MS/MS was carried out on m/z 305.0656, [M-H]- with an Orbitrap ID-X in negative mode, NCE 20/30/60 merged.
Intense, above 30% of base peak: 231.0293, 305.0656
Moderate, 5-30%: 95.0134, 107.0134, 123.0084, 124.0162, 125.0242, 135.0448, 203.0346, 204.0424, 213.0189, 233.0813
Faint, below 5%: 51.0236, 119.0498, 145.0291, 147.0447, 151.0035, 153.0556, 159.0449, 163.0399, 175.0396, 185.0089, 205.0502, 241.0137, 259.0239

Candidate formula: C15H14O7. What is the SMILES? CCOC(=O)c1ccc(CC(=O)c2ccc(O)c(O)c2O)o1.
